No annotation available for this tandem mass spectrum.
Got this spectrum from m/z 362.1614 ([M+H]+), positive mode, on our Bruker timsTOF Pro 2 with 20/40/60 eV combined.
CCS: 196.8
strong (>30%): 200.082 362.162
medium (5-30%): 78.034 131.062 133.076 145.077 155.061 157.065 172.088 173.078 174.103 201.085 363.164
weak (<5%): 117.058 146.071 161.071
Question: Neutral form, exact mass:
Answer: 361.1539
Question: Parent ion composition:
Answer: C20H20N5O2+
Question: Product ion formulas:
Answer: 200.082 C11H10N3O+; 174.103 C10H12N3+; 172.088 C10H10N3+; 155.061 C10H7N2+; 145.077 C9H9N2+; 133.076 C8H9N2+; 131.062 C8H7N2+; 78.034 C5H4N+
Question: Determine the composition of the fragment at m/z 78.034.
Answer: C5H4N+
Question: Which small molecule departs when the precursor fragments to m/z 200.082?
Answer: C9H10N2O
Question: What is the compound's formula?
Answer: C20H19N5O2
Question: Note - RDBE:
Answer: 14
Question: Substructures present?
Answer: amide; benzene ring; pyridine; pyrazole
Question: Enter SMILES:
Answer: CCc1nc2cc(NC(=O)c3cnn(-c4ccccn4)c3CC)ccc2o1
